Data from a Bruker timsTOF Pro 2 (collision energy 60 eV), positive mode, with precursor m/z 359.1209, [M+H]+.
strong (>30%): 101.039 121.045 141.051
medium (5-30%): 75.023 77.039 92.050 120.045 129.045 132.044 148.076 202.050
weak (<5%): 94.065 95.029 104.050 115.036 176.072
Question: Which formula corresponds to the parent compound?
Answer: C19H16F2N2O3
Question: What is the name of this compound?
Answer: N-[1-(2,4-difluorophenyl)ethyl]-4-(2,5-dioxopyrrolidin-1-yl)benzamide
Question: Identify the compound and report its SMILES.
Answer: CC(NC(=O)c1ccc(N2C(=O)CCC2=O)cc1)c1ccc(F)cc1F
